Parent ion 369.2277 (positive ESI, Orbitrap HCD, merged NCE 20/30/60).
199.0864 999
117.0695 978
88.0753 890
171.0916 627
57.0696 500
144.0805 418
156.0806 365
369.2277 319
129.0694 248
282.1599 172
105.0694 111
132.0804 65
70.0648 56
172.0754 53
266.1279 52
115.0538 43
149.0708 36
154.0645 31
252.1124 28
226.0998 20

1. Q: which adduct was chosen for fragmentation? [M+H]+
2. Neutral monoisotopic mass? 368.2212
3. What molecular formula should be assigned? C21H28N4O2
4. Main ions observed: 171.0916 C11H11N2+, 117.0695 C9H9+, 88.0753 C4H10NO+
5. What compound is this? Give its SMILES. Cc1ccc(C(CNc2oc(C(C)(C)C)nc2C#N)N2CCOCC2)cc1
